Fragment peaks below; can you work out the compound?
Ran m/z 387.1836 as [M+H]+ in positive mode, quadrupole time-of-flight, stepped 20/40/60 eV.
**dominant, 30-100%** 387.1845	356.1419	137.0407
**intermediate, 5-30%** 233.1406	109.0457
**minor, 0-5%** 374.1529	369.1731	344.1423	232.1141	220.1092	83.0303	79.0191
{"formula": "C20H23FN4O3", "smiles": "CNC(=O)c1cc2n(n1)CC1(CCN(C(=O)c3cc(C)ccc3F)CC1)OC2"}
